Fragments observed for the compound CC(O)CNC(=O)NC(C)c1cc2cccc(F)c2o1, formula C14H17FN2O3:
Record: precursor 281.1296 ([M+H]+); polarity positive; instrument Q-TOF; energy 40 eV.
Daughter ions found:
**over 30%** 163.056 / 135.061 / 115.055
**5 to 30%** 133.046 / 109.046
**up to 5%** 145.046
